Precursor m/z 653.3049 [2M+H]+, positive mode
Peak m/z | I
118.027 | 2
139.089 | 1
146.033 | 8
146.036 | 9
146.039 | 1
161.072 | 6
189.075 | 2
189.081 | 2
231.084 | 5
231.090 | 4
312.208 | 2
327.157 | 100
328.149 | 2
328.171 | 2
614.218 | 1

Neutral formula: C16H18N6O2. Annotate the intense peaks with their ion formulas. 327.157 C16H19N6O2+, 161.072 C9H9N2O+, 146.036 C7H4N3O+. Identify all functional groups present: amide; benzene ring; morpholine; pyrazole. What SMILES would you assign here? Cc1n[nH]c(C)c1C1COCCN1C(=O)c1ccc2[nH]nnc2c1. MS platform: Bruker timsTOF Pro 2. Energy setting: stepped 20/40/60 eV. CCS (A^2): 247.9.
